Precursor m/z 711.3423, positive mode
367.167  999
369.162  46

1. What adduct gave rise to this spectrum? [2M+Na]+
2. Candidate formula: C16H28N2O4S
3. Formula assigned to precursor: C32H56N4NaO8S2+
4. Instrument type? Bruker timsTOF Pro 2
5. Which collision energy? 60 eV
6. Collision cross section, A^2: 261.1
